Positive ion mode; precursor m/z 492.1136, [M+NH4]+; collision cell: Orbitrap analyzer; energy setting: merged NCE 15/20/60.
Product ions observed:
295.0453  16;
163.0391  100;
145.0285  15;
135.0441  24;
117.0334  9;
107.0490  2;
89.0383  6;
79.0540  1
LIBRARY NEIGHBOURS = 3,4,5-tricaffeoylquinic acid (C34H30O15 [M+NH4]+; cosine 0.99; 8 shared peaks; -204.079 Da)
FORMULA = C22H18O12
NP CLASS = Shikimates and Phenylpropanoids / Phenylpropanoids (C6-C3)
NAME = Chicoric acid
SMILES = O=C(C=Cc1ccc(O)c(O)c1)OC(C(=O)O)C(OC(=O)C=Cc1ccc(O)c(O)c1)C(=O)O
REPORTED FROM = Echinacea purpurea, Echinacea pallida, Echinacea angustifolia, Cichorium intybus and 4 more
